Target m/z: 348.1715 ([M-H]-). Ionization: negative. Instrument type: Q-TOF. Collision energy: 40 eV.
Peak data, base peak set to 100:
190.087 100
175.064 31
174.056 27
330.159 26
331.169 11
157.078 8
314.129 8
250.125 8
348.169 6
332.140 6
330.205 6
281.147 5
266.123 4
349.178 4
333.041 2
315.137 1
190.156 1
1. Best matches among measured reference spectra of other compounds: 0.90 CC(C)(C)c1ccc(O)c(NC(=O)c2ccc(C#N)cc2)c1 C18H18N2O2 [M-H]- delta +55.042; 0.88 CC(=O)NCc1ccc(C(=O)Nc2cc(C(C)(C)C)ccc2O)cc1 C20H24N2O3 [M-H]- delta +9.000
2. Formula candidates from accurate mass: C21H23N3O2 (-0.7 ppm), C12H25FN7O2P (-1.0 ppm), C18H24FN3O3 (-4.0 ppm), C17H19N9 (+7.0 ppm); 37 CHNOPSFCl formulas within 10 ppm
3. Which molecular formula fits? C21H23N3O2
4. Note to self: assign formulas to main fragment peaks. 190.087 C11H12NO2-, 175.064 C10H9NO2-, 174.056 C10H8NO2-
5. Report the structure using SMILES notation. CC(C)(C)c1ccc(O)c(NC(=O)c2cccc(Cn3ccnc3)c2)c1
